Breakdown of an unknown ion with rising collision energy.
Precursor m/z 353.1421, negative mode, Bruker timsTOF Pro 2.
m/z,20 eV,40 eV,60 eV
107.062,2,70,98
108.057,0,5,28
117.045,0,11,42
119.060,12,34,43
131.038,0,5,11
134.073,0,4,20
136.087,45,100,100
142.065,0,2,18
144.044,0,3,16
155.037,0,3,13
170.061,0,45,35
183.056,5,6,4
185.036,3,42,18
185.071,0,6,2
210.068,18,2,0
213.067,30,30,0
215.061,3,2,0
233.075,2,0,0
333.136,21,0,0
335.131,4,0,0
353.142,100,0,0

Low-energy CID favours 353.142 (C19H18FN4O2-), whereas high-energy CID favours 136.087 (C7H10N3-).
adduct: [M-H]-
fragments: 333.136 C19H17N4O2-, 213.067 C12H9N2O2-, 170.061 C11H8NO-, 144.044 C9H6NO-, 142.065 C10H8N-, 136.087 C7H10N3-, 134.073 C7H8N3-, 119.060 C7H7N2-
formula: C19H19FN4O2
smiles: O=C(CCc1ncc(-c2ccccc2F)o1)N1CCCC1c1ncc[nH]1
